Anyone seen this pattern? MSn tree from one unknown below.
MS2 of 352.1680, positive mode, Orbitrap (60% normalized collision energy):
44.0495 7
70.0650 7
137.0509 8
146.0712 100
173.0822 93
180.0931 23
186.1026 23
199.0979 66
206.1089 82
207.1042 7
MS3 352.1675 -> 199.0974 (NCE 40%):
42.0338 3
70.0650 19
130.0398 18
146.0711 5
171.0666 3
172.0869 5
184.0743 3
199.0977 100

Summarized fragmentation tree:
C18H19FN7+ -(C7H8FN3)-> C11H11N4+
1. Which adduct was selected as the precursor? [M+H]+
2. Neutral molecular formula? C18H18FN7
3. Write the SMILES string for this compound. Fc1c(C2CC2)ncnc1N1CCN(c2ncnc3cnccc23)CC1
